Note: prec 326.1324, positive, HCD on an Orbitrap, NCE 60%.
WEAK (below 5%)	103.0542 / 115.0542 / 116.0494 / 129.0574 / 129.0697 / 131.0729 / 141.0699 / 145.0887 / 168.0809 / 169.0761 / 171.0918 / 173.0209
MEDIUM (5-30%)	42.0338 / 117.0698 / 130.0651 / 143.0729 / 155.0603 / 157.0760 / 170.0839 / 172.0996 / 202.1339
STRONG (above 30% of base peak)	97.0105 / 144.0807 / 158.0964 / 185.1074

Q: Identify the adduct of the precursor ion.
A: [M+H]+
Q: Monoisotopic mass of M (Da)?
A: 325.1249
Q: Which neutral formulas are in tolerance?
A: C18H19N3OS (+0.7 ppm), C13H22F2NO4P (-1.0 ppm), C9H20ClN7O4 (-4.3 ppm); 24 CHNOPSFCl formulas within 5 ppm
Q: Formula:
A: C18H19N3OS
Q: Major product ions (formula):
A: 185.1074 C12H13N2+, 172.0996 C11H12N2+, 170.0839 C11H10N2+, 157.0760 C10H9N2+, 144.0807 C10H10N+, 143.0729 C10H9N+, 130.0651 C9H8N+, 97.0105 C5H5S+
Q: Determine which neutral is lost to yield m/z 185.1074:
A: C6H7NOS
Q: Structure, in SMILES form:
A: Cn1cc(-c2ccc(CCNC(=O)Cc3ccsc3)cc2)cn1
Q: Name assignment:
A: N-{2-[4-(1-methyl-1H-pyrazol-4-yl)phenyl]ethyl}-2-(thiophen-3-yl)acetamide
